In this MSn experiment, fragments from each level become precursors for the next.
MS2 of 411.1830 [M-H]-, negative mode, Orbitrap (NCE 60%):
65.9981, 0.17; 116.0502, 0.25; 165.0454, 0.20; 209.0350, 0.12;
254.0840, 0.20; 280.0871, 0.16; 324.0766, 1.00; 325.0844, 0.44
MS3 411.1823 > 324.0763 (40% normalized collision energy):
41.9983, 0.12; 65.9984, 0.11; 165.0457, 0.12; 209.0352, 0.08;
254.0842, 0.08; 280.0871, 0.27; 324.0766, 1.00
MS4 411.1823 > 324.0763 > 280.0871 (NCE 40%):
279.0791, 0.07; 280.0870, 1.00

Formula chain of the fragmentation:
C25H23N4O2- -(C5H13N)-> C20H10N3O2- -(CO2)-> C19H10N3-
Formula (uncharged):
C25H24N4O2
Into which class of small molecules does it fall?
N-alkylindoles
Structural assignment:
CN(C)CCCn1cc(C2=C(c3c[nH]c4ccccc34)C(=O)NC2=O)c2ccccc21
What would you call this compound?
bisindolylmaleimide i
